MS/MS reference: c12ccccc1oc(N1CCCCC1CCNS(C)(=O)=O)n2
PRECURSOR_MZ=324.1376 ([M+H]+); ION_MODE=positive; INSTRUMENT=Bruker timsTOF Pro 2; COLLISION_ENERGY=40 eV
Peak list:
324.1377 (58) "C15H22N3O3S+"
229.1340 (49) "C14H17N2O+"
228.1494 (10) "C14H18N3+"
217.1335 (13) "C13H17N2O+"
201.1028 (33) "C12H13N2O+"
187.0869 (11) "C11H11N2O+"
173.0714 (10) "C10H9N2O+"
147.0556 (100) "C8H7N2O+"
135.0556 (87) "C7H7N2O+"
108.0117 (33) "C2H6NO2S+"
95.0858 (30) "C7H11+"
67.0543 (10) "C5H7+"
Ion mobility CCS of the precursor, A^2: 171.3
